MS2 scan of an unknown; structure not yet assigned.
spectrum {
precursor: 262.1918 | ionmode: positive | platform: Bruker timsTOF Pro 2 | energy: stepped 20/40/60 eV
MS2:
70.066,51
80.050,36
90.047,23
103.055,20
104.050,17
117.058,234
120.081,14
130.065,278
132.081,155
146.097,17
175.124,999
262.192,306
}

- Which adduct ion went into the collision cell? [M+H]+
- Mass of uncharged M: 261.1841
- Ion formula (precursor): C15H24N3O+
- For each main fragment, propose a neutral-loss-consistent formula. 175.124 C11H15N2+; 132.081 C9H10N+; 130.065 C9H8N+; 117.058 C8H7N+; 70.066 C4H8N+
- m/z 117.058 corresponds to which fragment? C8H7N+
- If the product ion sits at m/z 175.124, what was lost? C4H9NO
- State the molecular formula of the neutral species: C15H23N3O
- Total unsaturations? 6
- Detected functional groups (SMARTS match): amide; tertiary amine; pyridine; piperidine
- Inferred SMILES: CCCNC(=O)CN1CCC(c2ccncc2)CC1
